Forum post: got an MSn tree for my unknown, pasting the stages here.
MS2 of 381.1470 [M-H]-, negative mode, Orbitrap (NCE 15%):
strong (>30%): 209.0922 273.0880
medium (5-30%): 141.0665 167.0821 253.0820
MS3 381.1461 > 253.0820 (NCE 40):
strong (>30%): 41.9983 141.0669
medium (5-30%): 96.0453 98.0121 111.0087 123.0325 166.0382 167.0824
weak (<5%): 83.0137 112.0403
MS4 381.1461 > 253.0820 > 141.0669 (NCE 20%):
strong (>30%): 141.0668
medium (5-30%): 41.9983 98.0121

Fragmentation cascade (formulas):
C18H22FN2O6- -(C7H9FO)-> C11H13N2O5- -(C5H4O3)-> C6H9N2O2-
Q: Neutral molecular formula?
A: C18H23FN2O6
Q: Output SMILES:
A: CC(C)C(NC(=O)OCc1ccccc1)C(=O)NC(CC(=O)O)C(=O)CF
